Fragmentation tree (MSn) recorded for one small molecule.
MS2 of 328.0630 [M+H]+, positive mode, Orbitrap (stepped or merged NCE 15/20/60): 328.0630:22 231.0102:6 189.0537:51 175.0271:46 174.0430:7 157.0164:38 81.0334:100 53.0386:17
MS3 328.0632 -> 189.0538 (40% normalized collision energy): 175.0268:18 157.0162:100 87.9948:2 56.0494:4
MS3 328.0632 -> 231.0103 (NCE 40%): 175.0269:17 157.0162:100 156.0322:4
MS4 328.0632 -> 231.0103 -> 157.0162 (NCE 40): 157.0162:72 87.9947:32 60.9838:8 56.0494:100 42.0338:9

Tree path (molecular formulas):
C12H15ClN5O2S+ -(C6H5NOS)-> C6H10ClN4O+
C12H15ClN5O2S+ -(C5H7NO)-> C7H8ClN4OS+ -(CH2N2S)-> C6H6ClN2O+
Formula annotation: C12H14ClN5O2S
Predicted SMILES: Cc1c(Cl)c(C(=O)NNC(=S)NCc2ccco2)nn1C
